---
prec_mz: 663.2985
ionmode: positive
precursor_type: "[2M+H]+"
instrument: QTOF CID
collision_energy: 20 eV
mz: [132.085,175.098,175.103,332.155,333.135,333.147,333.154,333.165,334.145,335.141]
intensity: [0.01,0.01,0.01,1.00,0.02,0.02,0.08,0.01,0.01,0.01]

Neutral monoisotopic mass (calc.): 331.1467. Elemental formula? C16H21N5OS. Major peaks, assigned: 332.155 C16H22N5OS+. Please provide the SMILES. CSC1CCCC1NC(=O)NCc1cccc(-n2cncn2)c1.
